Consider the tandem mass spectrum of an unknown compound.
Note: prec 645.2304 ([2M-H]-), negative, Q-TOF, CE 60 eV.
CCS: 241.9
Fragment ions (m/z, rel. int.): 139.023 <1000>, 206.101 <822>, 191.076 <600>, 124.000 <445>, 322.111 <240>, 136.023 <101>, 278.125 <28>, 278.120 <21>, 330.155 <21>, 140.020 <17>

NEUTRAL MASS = 323.1191
PRECURSOR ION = C32H41N2O8S2-
FRAGMENTS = 322.111 C16H20NO4S-; 206.101 C12H16NS-; 139.023 C7H7OS-
FORMULA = C16H21NO4S
RDBE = 7
SMILES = CSc1ccc(OC(C)C(=O)N2CCCC(C(=O)O)C2)cc1
